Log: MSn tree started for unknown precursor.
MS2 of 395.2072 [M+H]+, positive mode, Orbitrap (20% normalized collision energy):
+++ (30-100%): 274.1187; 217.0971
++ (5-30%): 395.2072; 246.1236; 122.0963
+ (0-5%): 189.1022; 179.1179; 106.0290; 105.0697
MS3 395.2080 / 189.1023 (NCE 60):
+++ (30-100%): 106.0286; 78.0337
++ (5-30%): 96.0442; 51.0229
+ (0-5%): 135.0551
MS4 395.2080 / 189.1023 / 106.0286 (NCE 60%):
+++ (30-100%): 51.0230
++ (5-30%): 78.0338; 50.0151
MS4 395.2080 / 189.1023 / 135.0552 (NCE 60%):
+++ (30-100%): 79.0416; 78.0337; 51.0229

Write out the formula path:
C22H27N4O3+, minus C11H14N2O2 gives C11H13N2O+, minus C5H9N gives C6H4NO+
C22H27N4O3+, minus C11H14N2O2 gives C11H13N2O+, minus C4H6 gives C7H7N2O+
FORMULA: C22H26N4O3
NAME: N-(2-phenylethyl)-2-{[1-(pyridine-4-carbonyl)piperidin-3-yl]formamido}acetamide
SMILES: O=C(CNC(=O)C1CCCN(C(=O)c2ccncc2)C1)NCCc1ccccc1
